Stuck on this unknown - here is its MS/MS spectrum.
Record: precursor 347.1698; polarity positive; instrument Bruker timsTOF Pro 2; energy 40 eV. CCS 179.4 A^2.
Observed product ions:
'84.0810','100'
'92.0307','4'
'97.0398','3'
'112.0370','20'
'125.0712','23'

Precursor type [M+H]+; M(neutral) = 347.1698 - 1.0073 = 346.1625 Da.
Formula: C15H21F3N4O2, +2.5 ppm, RDBE 6 (one of 57 candidates at 10 ppm).
Fragment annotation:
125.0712 C6H9N2O+, loss of C9H13F3N2O
112.0370 C3H5F3N+, loss of C12H17N3O2
97.0398 C4H5N2O+, loss of C11H17F3N2O
92.0307 C3H4F2N+, loss of C12H18FN3O2
84.0810 C5H10N+, loss of C10H12F3N3O2; tetrahydropyridinium (piperidine type)
This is 1-[2-(5-cyclobutyl-1,3,4-oxadiazol-2-yl)piperidin-1-yl]-2-[(2,2,2-trifluoroethyl)amino]ethan-1-one (C15H21F3N4O2): O=C(CNCC(F)(F)F)N1CCCCC1c1nnc(C2CCC2)o1
